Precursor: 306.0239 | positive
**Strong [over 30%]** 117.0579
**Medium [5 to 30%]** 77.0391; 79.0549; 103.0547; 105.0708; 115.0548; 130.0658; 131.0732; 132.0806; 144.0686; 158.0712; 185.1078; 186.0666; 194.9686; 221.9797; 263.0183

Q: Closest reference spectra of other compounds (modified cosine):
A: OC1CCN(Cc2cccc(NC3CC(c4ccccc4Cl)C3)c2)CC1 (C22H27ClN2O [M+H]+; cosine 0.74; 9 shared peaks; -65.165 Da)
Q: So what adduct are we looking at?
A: [M+H]+
Q: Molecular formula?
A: C13H12BrN3O
Q: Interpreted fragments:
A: 221.9797 C9H7BrN2+, 186.0666 C10H8N3O+, 132.0806 C9H10N+, 131.0732 C9H9N+, 130.0658 C9H8N+, 115.0548 C9H7+, 79.0549 C6H7+, 77.0391 C6H5+
Q: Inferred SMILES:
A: C=CCNc1cccc(Oc2ncc(Br)cn2)c1
Q: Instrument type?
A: Bruker timsTOF Pro 2
Q: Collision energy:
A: 40 eV
Q: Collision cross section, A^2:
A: 162.3
